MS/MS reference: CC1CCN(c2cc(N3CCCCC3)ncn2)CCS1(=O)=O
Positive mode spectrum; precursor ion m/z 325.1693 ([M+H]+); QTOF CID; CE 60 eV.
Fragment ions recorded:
strong (>30%): 191.130 [C10H15N4+] 205.145 [C11H17N4+]
medium (5-30%): 84.081 [C5H10N+] 123.070 135.068 [C6H7N4+] 135.092 136.085 149.083 [C7H9N4+] 161.089 163.106 175.099 [C9H11N4+] 177.117 189.114 [C10H13N4+] 190.131 203.130 [C11H15N4+] 207.160 [C11H19N4+] 217.145 [C12H17N4+] 231.161 [C13H19N4+] 259.192 [C15H23N4+]
